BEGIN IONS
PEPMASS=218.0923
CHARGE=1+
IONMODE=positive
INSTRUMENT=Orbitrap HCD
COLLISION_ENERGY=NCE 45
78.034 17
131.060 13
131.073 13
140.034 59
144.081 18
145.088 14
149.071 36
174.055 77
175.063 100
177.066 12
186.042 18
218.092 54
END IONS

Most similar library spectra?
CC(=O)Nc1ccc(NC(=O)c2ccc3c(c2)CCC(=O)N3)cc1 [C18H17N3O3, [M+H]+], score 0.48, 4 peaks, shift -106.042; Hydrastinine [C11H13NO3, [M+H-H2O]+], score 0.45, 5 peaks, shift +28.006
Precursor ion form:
[M+H]+
Assigned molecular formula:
C11H11N3O2
Key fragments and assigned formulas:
186.042 C10H6N2O2+; 78.034 C5H4N+
Fragment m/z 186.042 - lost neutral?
CH6N
Molecular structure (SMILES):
Cc1cc(C)n(-c2ccc(C(=O)O)cn2)n1
